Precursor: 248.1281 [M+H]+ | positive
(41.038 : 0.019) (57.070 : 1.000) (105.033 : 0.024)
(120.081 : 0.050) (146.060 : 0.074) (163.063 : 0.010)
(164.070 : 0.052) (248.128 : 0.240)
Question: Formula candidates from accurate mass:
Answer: C14H17NO3 (-0.1 ppm), C12H19F2NS (+0.8 ppm), C7H17N7OS (-2.9 ppm); 6 CHNOPSFCl formulas within 5 ppm
Question: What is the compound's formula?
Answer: C14H17NO3
Question: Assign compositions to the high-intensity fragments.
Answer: 164.070 C9H10NO2+, 146.060 C9H8NO+, 120.081 C8H10N+, 57.070 C4H9+
Question: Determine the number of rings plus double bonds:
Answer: 7
Question: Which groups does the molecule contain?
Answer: carboxylic acid; amide; benzene ring
Question: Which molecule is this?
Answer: 1-(2,2-dimethylpropanoyl)-2,3-dihydro-1H-indole-5-carboxylic acid
Question: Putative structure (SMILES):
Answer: CC(C)(C)C(=O)N1CCc2cc(C(=O)O)ccc21
Question: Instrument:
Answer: Orbitrap ID-X
Question: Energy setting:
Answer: 30% (normalized)
